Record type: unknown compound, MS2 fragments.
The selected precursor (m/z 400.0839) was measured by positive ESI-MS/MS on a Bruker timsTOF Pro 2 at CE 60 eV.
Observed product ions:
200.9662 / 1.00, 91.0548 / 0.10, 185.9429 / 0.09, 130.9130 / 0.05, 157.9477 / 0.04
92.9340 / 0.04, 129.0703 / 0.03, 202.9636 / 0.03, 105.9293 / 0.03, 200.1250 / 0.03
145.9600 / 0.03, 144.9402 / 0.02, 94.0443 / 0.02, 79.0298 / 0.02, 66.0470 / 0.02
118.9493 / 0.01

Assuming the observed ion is [M+H]+, M is 400.0839 - 1.0073 = 399.0766 Da.
The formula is C17H20BrF2N3O (+2.1 ppm, RDBE 8).
Fragment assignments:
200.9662 C6H6BrN2O+, loss of C11H15F2N
185.9429 C5H3BrN2O+, loss of C12H18F2N
157.9477 C4H3BrN2+, loss of C13H18F2NO
129.0703 C10H9+, loss of C7H12BrF2N3O
Which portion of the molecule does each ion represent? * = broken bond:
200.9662 *C(=O)c1[nH]nc(CC)c1Br
185.9429 *Cc1n[nH]c(C(*)=O)c1Br
157.9477 *Cc1n[nH]c(*)c1Br
Compound: n1[nH]c(C(=O)N(C)C(CCc2ccccc2)C(F)F)c(Br)c1CC; Formula: C17H20BrF2N3O
